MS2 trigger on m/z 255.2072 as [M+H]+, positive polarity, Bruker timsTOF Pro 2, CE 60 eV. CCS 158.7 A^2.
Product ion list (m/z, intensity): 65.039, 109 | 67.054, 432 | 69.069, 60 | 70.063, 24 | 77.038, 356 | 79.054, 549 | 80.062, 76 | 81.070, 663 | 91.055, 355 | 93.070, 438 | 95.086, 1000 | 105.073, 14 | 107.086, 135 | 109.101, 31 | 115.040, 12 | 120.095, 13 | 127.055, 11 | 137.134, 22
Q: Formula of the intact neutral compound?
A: C14H26N2O2
Q: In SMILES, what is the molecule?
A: CC1CC(C)(C)CC(CO)(NC(=O)NC2CC2)C1
